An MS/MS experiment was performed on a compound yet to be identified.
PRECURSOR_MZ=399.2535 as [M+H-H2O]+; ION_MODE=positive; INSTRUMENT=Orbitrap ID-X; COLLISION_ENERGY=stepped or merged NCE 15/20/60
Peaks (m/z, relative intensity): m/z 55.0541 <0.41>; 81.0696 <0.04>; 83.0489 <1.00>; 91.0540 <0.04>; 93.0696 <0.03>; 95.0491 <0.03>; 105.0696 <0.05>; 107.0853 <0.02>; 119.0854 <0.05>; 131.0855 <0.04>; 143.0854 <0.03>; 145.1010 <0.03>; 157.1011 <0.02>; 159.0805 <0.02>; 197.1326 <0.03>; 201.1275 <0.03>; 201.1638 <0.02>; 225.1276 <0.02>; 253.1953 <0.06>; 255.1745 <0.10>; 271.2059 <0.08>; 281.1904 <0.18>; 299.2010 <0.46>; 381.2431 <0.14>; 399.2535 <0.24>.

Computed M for [M+H-H2O]+: 399.2535 + 17.0033 = 416.2568
The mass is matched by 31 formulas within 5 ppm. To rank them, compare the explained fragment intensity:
C25H36O5 +1.2 ppm, 100%
C18H33FN6O4 +4.9 ppm, 90%
C19H37N4O4P +3.7 ppm, 88%
Chosen: C25H36O5. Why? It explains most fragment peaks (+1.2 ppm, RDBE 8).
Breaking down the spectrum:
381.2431 C25H33O3+, loss of water (H2O)
299.2010 C20H27O2+, loss of C5H8O2
281.1904 C20H25O+, loss of C5H10O3
271.2059 C19H27O+, loss of C6H8O3
255.1745 C18H23O+, loss of C7H12O3
253.1953 C19H25+, loss of C6H10O4
83.0489 C5H7O+, loss of C20H28O3
81.0696 C6H9+, loss of C19H26O4
55.0541 C4H7+, loss of C21H28O4
These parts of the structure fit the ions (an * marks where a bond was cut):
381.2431 *CC1=CCC(C)(CCC=C(C)C)C=CC(OC(=O)C=C(C)C)C(*)(C)C=CC1=O
83.0489 *C(=O)C=C(C)C
81.0696 *CCC=C(C)C
Predicted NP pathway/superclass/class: Terpenoids > Sesquiterpenoids > Bisabolane sesquiterpenoids
Associated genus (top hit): Viburnum
Best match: vibsanin B (C25H36O5), SMILES CC(C)=CCCC1(C)C=CC(OC(=O)C=C(C)C)C(C)(O)C=CC(=O)C(CO)=CC1
